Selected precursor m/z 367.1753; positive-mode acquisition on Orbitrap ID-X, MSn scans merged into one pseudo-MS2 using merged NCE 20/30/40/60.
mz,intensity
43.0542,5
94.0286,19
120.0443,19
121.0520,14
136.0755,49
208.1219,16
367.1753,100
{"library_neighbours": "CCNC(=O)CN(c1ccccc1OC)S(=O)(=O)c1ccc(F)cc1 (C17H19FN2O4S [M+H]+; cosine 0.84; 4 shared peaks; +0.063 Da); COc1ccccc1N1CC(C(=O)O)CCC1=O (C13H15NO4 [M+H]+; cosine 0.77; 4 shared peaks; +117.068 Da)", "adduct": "[M+Na]+", "candidate_formulas": "C9H29N8O2PS (-3.2 ppm), C18H24N4O3 (+3.6 ppm), C18H24F4N2 (-4.3 ppm); 21 CHNOPSFCl formulas within 5 ppm", "formula": "C18H24N4O3", "fragments": "136.0755 C8H10NO+, 120.0443 C7H6NO+, 94.0286 C5H4NO+", "smiles": "CCCn1cccc1C(=O)N1CCC2CCC21c1nnc(COC)o1"}
